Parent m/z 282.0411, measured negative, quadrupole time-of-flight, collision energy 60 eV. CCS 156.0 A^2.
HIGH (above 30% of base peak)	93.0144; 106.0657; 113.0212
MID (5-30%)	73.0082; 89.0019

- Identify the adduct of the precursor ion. [M-H]-
- Neutral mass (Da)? 283.0479
- Empirical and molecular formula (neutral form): C13H11F2NO2S
- Tentative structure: Cc1ccccc1NS(=O)(=O)c1ccc(F)c(F)c1
- So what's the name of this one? 3,4-difluoro-N-(2-methylphenyl)benzene-1-sulfonamide
